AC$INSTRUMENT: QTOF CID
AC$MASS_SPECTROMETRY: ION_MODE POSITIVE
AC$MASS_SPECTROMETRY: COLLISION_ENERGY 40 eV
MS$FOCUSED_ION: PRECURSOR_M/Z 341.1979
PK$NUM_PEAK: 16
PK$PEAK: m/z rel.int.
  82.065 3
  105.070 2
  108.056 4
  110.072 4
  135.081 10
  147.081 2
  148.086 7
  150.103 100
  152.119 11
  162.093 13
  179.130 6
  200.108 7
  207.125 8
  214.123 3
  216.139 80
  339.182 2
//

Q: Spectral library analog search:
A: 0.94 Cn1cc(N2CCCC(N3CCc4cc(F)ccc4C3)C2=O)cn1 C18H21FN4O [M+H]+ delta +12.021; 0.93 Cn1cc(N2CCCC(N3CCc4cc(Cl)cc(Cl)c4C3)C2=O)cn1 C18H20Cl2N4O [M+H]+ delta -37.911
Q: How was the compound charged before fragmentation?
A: [M+H]+
Q: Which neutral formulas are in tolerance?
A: C12H24N10S (0.0 ppm), C19H24N4O2 (+2.1 ppm), C16H28ClF3N2 (+3.9 ppm), C12H21FN10O (+6.6 ppm), C16H28N4O2S (-7.9 ppm); 39 CHNOPSFCl formulas within 10 ppm
Q: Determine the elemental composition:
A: C19H24N4O2
Q: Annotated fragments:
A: 216.139 C14H18NO+; 162.093 C10H12NO+; 150.103 C8H12N3+
Q: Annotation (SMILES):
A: COc1cccc2c1CCN(C1CCCN(c3cnn(C)c3)C1=O)C2
